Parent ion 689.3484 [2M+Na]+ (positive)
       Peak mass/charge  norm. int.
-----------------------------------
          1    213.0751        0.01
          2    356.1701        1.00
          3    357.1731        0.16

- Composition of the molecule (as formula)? C16H23N5O3
- Which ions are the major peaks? 356.1701 C16H23N5NaO3+
- Report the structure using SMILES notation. CCCC(OC)C(=O)N1CC(C)(c2nnc(-c3cn(C)cn3)o2)C1
- MS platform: Bruker timsTOF Pro 2
- CE: 40 eV
- CCS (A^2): 256.4
